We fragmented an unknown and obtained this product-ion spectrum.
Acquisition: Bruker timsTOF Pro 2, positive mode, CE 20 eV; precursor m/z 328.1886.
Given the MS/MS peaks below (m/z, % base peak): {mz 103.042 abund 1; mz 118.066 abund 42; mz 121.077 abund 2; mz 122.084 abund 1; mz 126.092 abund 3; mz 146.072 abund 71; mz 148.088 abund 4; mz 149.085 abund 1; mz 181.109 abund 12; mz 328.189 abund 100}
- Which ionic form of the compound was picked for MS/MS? [M+H]+
- What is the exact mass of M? 327.1808
- What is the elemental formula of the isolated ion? C16H22N7O+
- Can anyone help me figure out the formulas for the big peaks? 181.109 C8H13N4O+; 148.088 C8H10N3+; 146.072 C8H8N3+
- What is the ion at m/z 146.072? C8H8N3+
- Loss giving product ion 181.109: C8H9N3
- Anyone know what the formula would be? C16H21N7O
- rdbe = 10
- What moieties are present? methoxy, tertiary amine, benzene ring, pyrrolidine
- Top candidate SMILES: COC1CN(Cc2ccc3c(c2)nnn3C)CC1c1cn(C)nn1
